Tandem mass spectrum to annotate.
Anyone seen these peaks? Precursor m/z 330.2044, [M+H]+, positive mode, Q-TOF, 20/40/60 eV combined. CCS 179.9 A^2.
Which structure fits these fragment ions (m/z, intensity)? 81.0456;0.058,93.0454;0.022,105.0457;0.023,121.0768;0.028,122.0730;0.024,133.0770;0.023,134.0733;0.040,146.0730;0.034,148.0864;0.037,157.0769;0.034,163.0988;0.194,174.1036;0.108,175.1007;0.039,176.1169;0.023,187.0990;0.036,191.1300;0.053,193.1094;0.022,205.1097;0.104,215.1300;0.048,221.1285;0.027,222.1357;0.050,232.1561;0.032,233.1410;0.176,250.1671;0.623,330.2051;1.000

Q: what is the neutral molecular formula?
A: C16H23N7O
Q: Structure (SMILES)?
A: Cc1c(C)nc(C(=O)NC)nc1N1CCC(NCc2cc[nH]n2)C1
